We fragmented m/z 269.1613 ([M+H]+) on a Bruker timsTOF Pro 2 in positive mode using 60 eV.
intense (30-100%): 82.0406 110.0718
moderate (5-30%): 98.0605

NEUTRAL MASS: 268.1535
PRECURSOR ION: C12H21N4O3+
FRAGMENTS: 110.0718 C5H8N3+, 98.0605 C5H8NO+, 82.0406 C3H4N3+
FORMULA: C12H20N4O3
RDBE: 5
GROUPS: carboxylic acid; methoxy; tertiary amine; pyrrolidine
SMILES: CCn1ncc(CN2CCCC2(COC)C(=O)O)n1
